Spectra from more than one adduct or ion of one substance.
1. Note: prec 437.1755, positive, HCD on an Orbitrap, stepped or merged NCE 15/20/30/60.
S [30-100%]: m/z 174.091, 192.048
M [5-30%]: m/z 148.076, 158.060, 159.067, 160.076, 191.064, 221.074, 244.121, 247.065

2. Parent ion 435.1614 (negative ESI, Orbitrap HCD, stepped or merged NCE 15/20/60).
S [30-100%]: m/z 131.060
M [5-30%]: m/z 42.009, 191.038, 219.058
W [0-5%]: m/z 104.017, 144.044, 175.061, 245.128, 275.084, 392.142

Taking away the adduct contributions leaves 436.1682 from 437.1755 as [M+H]+, 436.1687 from 435.1614 as [M-H]-.
FORMULA: C22H24N6O2S
CLASS: Azoles / Tetrazoles
SMILES: COc1ccc2c(CCNC(=O)C(C)Sc3nnnn3-c3cccc(C)c3)c[nH]c2c1
